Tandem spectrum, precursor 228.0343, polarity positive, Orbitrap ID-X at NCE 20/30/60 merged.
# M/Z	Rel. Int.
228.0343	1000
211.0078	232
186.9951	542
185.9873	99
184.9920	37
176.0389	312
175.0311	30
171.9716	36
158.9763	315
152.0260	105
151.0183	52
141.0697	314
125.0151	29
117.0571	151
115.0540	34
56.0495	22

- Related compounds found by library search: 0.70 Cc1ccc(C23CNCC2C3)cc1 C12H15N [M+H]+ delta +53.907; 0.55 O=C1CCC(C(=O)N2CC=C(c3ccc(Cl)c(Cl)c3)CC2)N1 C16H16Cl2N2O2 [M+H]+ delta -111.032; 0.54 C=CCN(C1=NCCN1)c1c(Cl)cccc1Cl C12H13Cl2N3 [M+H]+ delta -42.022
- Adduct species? [M+H]+
- Candidate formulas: C11H11Cl2N (+0.7 ppm), C10H5N5S (+2.0 ppm), C9H7ClFN3O (+3.8 ppm), C8H12Cl2FNO (-4.3 ppm); 10 CHNOPSFCl formulas within 5 ppm
- Which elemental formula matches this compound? C11H11Cl2N
- Annotate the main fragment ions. 186.9951 C8H7Cl2N+, 158.9763 C7H5Cl2+, 141.0697 C11H9+
- Identify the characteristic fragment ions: 125.0151 = chlorobenzyl
- Identify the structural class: Organoheterocyclic compounds > Piperidines > Phenylpiperidines
- Name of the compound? Amitifadine
- Structure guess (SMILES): Clc1ccc(C23CNCC2C3)cc1Cl
